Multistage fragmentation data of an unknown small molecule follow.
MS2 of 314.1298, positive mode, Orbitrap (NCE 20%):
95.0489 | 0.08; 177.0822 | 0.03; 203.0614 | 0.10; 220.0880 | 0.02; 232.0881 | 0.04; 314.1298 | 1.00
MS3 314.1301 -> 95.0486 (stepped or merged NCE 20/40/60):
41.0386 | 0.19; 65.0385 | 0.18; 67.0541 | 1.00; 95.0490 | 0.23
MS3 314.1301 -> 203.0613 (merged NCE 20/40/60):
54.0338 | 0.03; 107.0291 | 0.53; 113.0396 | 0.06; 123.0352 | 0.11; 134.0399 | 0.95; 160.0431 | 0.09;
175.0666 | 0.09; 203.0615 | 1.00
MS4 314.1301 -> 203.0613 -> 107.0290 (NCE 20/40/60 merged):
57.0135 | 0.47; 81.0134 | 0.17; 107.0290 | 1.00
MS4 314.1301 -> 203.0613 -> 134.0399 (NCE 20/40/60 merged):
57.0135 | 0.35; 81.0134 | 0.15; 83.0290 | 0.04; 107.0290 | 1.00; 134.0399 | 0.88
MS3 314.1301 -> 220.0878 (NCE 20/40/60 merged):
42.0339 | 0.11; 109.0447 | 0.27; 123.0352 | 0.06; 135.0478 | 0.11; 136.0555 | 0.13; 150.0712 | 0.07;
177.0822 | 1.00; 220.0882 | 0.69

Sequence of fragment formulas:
C17H17FN3O2+ -(C11H10FN3O)-> C6H7O+
C17H17FN3O2+ -(C6H9NO)-> C11H8FN2O+
C17H17FN3O2+ -(C6H6O)-> C11H11FN3O+
Adduct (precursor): [M+H]+. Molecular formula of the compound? C17H16FN3O2. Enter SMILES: c1cc(F)ccc1-c1cc(C(=O)NCCc2ccoc2)n(C)n1.
